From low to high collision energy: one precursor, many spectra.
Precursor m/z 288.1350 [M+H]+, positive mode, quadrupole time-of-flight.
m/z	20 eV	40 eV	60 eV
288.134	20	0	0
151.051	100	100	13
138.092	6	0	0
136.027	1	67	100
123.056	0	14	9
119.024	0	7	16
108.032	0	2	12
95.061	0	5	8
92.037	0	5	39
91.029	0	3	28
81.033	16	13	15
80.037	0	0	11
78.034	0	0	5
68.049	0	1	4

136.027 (C6H4N2O2+) becomes the base peak at high energy, while 151.051 (C7H7N2O2+) holds that role at low energy.
formula: C15H17N3O3
smiles: COc1ncccc1NC(=O)N(Cc1ccco1)C1CC1
